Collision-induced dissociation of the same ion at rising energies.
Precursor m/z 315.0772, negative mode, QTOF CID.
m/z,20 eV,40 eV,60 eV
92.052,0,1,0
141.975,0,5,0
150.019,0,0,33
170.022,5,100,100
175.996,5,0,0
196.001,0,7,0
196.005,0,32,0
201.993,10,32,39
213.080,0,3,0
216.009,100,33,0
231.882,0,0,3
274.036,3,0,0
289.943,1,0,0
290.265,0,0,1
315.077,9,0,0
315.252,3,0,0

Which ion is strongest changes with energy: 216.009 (C9H5F3NS-) at the low end, 170.022 (C8H3F3N-) at the high end.
Adduct	[M-H]-
Fragments	216.009 C9H5F3NS-; 201.993 C8H3F3NS-; 170.022 C8H3F3N-
Formula	C14H15F3N2OS
Smiles	CC(C)(C)NC(=O)CSc1ccc(C#N)c(C(F)(F)F)c1
